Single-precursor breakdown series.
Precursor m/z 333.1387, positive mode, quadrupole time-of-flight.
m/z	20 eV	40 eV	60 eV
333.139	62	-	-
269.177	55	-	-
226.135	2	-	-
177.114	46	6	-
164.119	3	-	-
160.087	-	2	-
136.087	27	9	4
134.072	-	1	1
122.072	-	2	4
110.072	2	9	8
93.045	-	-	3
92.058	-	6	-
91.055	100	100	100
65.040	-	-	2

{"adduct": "[M+H]+", "fragments": "177.114 C9H13N4+; 136.087 C7H10N3+; 91.055 C7H7+", "formula": "C16H20N4O2S", "smiles": "Cc1ccnc(N2CCN(S(=O)(=O)Cc3ccccc3)CC2)n1"}
